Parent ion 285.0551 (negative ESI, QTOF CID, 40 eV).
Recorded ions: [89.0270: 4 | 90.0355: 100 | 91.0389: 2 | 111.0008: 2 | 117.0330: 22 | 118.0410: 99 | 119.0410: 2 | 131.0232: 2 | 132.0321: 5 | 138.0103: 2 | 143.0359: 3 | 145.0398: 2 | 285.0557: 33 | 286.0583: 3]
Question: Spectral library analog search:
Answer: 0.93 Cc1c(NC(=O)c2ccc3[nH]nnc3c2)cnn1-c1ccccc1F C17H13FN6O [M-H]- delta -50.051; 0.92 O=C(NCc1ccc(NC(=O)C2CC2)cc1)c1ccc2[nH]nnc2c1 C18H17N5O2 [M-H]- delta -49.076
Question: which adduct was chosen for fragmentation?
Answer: [M-H]-
Question: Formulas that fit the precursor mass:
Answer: C14H11ClN4O (+0.8 ppm), C12H7FN6O2 (+3.2 ppm), C8H15FN2O6S (-3.9 ppm); 50 CHNOPSFCl formulas within 10 ppm
Question: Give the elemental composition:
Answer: C14H11ClN4O
Question: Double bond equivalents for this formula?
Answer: 11
Question: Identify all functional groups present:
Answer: amide; benzene ring; aryl chloride
Question: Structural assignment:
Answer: O=C(NCc1ccc(Cl)cc1)c1cccc2nn[nH]c12
